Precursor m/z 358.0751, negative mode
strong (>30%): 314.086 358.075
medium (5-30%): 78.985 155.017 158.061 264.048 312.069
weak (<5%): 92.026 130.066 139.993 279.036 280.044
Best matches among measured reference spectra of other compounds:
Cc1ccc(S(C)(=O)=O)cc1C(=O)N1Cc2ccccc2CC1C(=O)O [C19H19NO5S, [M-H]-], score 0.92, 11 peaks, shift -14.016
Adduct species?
[M-H]-
Provide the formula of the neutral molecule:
C18H17NO5S
Identify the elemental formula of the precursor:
C18H16NO5S-
Write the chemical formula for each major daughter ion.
314.086 C17H16NO3S-, 312.069 C17H14NO3S-, 158.061 C10H8NO-, 155.017 C7H7O2S-, 78.985 CH3O2S-
Neutral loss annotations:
CO2 (carbon dioxide) to 314.086; CH2O2 (formic acid (or H2O + CO)) to 312.069
Structure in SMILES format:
CS(=O)(=O)c1cccc(C(=O)N2Cc3ccccc3CC2C(=O)O)c1
Instrument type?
Bruker timsTOF Pro 2
Which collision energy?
stepped 20/40/60 eV
CCS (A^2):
181.3
